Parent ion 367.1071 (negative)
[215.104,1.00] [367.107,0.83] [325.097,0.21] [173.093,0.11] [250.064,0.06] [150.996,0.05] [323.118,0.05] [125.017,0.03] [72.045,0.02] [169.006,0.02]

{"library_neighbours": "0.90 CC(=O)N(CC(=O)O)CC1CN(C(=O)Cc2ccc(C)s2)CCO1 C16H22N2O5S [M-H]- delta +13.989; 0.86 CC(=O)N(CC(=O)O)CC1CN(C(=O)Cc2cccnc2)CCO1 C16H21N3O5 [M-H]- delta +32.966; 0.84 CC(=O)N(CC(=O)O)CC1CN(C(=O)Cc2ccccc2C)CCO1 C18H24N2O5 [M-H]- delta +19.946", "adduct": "[M-H]-", "neutral_mass": "368.1139", "candidate_formulas": "C17H21ClN2O5 (+1.3 ppm), C9H19F3N4O8 (-3.0 ppm), C13H14F2N8O3 (-3.6 ppm), C10H23F2N2O8P (-4.4 ppm), C13H22F5O4P (-8.7 ppm); 121 CHNOPSFCl formulas within 10 ppm", "formula": "C17H21ClN2O5", "smiles": "CC(=O)N(CC(=O)O)CC1CN(C(=O)Cc2cccc(Cl)c2)CCO1", "instrument": "Bruker timsTOF Pro 2", "collision_energy": "20 eV", "ccs": "183.0"}
